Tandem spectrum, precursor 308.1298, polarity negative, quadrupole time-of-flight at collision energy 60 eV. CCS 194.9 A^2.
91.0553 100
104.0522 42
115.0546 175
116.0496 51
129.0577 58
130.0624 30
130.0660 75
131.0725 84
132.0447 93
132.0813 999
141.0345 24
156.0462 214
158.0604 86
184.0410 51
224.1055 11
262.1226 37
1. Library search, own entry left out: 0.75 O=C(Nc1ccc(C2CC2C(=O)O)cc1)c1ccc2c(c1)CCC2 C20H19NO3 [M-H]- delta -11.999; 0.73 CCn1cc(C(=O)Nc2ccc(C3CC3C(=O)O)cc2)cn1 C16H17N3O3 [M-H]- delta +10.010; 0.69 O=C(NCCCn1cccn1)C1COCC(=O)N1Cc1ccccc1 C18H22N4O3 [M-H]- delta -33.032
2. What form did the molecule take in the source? [M-H]-
3. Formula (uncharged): C19H19NO3
4. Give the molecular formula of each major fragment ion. 156.0462 C10H6NO-, 132.0813 C9H10N-, 115.0546 C9H7-
5. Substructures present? carboxylic acid, amide, benzene ring
6. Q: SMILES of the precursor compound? CCc1ccccc1C(=O)Nc1ccc(C2CC2C(=O)O)cc1
